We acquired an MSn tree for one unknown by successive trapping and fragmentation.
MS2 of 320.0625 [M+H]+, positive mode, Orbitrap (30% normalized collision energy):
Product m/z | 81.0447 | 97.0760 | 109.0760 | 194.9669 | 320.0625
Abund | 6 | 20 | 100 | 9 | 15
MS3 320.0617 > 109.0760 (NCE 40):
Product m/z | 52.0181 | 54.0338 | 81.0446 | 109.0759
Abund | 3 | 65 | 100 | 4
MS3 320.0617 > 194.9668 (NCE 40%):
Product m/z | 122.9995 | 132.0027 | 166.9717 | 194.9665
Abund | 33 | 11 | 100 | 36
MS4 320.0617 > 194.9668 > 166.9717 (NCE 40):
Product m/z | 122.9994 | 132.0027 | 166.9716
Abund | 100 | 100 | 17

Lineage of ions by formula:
C15H15ClN3OS+ -(C9H6ClNOS)-> C6H9N2+
C15H15ClN3OS+ -(C6H11N3)-> C9H4ClOS+ -(CO)-> C8H4ClS+
FORMULA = C15H14ClN3OS
SMILES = CCn1cc(CNC(=O)c2sc3ccccc3c2Cl)cn1
